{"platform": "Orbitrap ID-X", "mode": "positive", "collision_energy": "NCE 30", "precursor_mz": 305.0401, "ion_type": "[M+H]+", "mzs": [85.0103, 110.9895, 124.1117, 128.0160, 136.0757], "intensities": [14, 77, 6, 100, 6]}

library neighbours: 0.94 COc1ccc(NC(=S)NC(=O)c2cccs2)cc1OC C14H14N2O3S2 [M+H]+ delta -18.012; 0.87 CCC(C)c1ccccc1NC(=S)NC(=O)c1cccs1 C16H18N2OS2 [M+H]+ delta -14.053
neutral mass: 304.0340
candidate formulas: C9H13ClN6S2 (-1.1 ppm), C11H16ClF3S2 (-1.9 ppm), C12H14FO4PS (-2.0 ppm), C14H12N2O2S2 (-3.9 ppm); 37 CHNOPSFCl formulas within 5 ppm
formula: C14H12N2O2S2
precursor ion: C14H13N2O2S2+
smiles: CC(=O)c1cccc(NC(=S)NC(=O)c2cccs2)c1
name: N-[(3-acetylphenyl)carbamothioyl]thiophene-2-carboxamide
